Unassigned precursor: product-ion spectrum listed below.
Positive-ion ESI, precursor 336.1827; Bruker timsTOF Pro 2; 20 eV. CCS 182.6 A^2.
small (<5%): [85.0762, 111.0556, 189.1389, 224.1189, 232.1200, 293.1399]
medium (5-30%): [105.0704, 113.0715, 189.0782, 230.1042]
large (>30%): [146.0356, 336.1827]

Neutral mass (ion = [M+H]+): 336.1827 - 1.0073 = 335.1754 Da.
Accurate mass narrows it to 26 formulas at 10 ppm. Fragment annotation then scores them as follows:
C16H22FN5O2 -1.0 ppm, 98%
C19H21N5O +2.4 ppm, 100%
C17H26N3O2P -2.5 ppm, 97%
Preferred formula C19H21N5O -- +2.4 ppm, RDBE 12, strongest fragment support.
Subformula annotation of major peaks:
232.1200 C11H14N5O+, loss of C8H8
230.1042 C11H12N5O+, loss of C8H10
189.0782 C9H9N4O+, loss of C10H13N
146.0356 C7H4N3O+, loss of C12H18N2
113.0715 C5H9N2O+, loss of C14H13N3
105.0704 C8H9+, loss of C11H13N5O
Result: 1-[(2-methylphenyl)methyl]-4-{pyrazolo[1,5-a]pyrimidine-3-carbonyl}piperazine | C19H21N5O | Cc1ccccc1CN1CCN(C(=O)c2cnn3cccnc23)CC1
Isomers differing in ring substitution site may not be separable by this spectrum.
